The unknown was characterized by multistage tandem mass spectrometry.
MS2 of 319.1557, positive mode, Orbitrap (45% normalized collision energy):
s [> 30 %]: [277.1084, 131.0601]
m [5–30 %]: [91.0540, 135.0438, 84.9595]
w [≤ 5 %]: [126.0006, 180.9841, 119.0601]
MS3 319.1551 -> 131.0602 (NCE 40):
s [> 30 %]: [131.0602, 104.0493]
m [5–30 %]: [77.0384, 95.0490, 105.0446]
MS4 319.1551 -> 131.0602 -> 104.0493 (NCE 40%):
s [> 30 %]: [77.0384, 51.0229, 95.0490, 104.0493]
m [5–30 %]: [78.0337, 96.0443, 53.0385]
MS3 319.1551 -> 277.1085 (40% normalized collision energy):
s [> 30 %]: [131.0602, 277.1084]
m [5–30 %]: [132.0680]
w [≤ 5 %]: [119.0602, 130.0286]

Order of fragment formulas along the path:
C19H19N4O+ -(C11H12N2O)-> C8H7N2+ -(CHN)-> C7H6N+
C19H19N4O+ -(C3H6)-> C16H13N4O+
{"adduct": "[M+H]+", "formula": "C19H18N4O", "name": "4-CYANO-N-{[1-(PROPAN-2-YL)-1H-1,3-BENZODIAZOL-5-YL]METHYL}BENZAMIDE", "smiles": "c1(C#N)ccc(C(=O)NCc2ccc3c(c2)ncn3C(C)C)cc1"}
